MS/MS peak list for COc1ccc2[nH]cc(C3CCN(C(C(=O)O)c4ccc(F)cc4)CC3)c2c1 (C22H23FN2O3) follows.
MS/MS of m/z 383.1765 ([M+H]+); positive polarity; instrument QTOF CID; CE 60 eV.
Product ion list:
      M/Z    Height
  77.0388        19
  82.0654        24
  97.0449       100
 109.0448        12
 125.0400        74
 133.0522        15
 144.0813        14
 148.0760        23
 153.0342        13
 159.0686        20
 160.0762        40
 172.0766        18
 174.0922        45
 186.0916        24
CCS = 196.6
